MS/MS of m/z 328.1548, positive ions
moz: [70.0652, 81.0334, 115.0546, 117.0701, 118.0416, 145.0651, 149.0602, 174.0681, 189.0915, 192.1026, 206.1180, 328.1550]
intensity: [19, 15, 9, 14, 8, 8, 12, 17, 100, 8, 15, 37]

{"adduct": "[M+H]+", "neutral_mass": "327.1471", "formula": "C19H21NO4", "rdbe": "10", "smiles": "O=C(CCc1ccco1)N1CCCC1c1ccc2c(c1)OCCO2", "instrument": "Bruker timsTOF Pro 2", "collision_energy": "20/40/60 eV combined", "ccs": "176.9"}
